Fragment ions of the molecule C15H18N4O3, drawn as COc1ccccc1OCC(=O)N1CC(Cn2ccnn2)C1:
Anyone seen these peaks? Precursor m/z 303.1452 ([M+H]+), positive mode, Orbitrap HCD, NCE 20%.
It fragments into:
70.0647   6%
98.0595   2%
108.0551   30%
112.0752   3%
117.0693   5%
121.0640   2%
122.0357   4%
122.0707   2%
125.0592   8%
137.0592   21%
139.0973   4%
140.0814   13%
145.0643   6%
155.0699   2%
162.0672   4%
164.0464   3%
177.0906   7%
180.1002   8%
234.1123   8%
303.1453   100%
